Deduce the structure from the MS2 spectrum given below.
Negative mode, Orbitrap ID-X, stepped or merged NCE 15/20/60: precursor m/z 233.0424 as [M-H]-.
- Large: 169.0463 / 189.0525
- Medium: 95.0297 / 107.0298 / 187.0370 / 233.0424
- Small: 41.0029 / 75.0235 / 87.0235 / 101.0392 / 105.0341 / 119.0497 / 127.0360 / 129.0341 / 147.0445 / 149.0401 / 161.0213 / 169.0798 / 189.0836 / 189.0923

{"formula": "C10H9F3O3", "groups": "carboxylic acid, alcohol, benzene ring, trifluoromethyl", "smiles": "CC(O)(C(=O)O)c1cccc(C(F)(F)F)c1"}
